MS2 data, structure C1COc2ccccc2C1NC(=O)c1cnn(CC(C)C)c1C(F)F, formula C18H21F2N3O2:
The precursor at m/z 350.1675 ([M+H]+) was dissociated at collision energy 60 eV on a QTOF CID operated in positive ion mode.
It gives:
short (<5%): m/z 95.024, 115.055
medium (5-30%): m/z 77.039 [C6H5+], 79.055 [C6H7+], 103.055 [C8H7+], 122.035
tall (>30%): m/z 105.070 [C8H9+], 133.065
CCS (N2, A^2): 180.4
